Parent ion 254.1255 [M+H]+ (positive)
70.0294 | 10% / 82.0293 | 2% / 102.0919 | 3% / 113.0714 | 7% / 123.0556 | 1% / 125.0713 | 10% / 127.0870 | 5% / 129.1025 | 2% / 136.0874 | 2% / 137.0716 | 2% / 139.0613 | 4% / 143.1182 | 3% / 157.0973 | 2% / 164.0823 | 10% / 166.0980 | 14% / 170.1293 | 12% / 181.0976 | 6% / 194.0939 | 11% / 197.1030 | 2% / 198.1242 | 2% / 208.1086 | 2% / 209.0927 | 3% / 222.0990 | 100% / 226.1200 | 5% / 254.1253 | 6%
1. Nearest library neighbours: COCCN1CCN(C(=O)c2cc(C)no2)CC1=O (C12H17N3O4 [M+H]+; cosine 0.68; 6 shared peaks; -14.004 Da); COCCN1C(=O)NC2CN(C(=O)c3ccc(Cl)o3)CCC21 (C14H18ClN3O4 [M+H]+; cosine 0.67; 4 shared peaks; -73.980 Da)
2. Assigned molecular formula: C10H15N5O3
3. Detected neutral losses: CH4O (methanol) to 222.0990
4. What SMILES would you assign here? COCCN1CCN(C(=O)c2c[nH]nn2)CC1=O
5. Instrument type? Bruker timsTOF Pro 2
6. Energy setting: 20 eV
7. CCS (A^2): 157.7
